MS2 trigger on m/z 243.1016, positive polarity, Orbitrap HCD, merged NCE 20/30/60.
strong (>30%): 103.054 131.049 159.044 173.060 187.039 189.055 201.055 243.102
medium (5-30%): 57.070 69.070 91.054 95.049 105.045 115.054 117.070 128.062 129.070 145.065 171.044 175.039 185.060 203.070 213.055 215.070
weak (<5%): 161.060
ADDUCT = [M+H-H2O]+
NEUTRAL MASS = 260.1049
PRECURSOR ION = C15H15O3+
FRAGMENTS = 201.055 C12H9O3+; 189.055 C11H9O3+; 187.039 C11H7O3+; 131.049 C9H7O+; 103.054 C8H7+
DIAGNOSTIC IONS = 91.054 = benzyl/tropylium
FORMULA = C15H16O4
RDBE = 8
SMILES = C=C(C)C(O)Cc1c(OC)ccc2ccc(=O)oc12
NAME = Auraptenol
MAIN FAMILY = Rutaceae
